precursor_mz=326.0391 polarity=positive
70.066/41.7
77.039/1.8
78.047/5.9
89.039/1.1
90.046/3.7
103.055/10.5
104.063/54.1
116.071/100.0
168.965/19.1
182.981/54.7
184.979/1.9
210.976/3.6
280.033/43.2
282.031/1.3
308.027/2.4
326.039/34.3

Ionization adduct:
[M+H]+
Monoisotopic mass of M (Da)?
325.0314
Q: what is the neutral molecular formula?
C14H16BrNO3
Structural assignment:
C(=O)(O)C1CCCN1C(=O)CCc1cccc(Br)c1
Instrument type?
Bruker timsTOF Pro 2
Which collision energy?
20/40/60 eV combined
Collision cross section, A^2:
160.1
